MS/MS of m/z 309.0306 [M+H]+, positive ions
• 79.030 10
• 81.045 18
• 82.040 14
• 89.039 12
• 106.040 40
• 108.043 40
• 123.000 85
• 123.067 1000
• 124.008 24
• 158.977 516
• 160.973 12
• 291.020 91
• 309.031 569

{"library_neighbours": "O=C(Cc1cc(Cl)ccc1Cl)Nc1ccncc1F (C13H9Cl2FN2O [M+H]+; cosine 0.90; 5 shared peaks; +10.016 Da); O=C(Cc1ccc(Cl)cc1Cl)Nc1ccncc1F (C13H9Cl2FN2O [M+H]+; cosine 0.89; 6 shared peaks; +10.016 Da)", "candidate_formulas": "C13H10Cl2N4O (+0.5 ppm), C8H9FN4O6S (+2.1 ppm), C6H11F3N4O3S2 (+2.8 ppm), C12H15ClFO2PS (+9.8 ppm); 87 CHNOPSFCl formulas within 10 ppm", "formula": "C13H10Cl2N4O", "precursor_ion": "C13H11Cl2N4O+", "smiles": "Cn1cc(C#N)c(NC(=O)Cc2cccc(Cl)c2Cl)n1", "instrument": "Bruker timsTOF Pro 2", "collision_energy": "20/40/60 eV combined", "ccs": "165.5"}
